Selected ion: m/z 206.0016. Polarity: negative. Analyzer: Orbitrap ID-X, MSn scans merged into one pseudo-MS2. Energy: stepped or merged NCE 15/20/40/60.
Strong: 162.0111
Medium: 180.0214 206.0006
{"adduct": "[M-H]-", "neutral_mass": "207.0087", "formula": "C10H6ClNO2", "fragments": "162.0111 C9H5ClN-", "smiles": "C(=O)(O)c1ccc(Cl)c2ncccc12"}
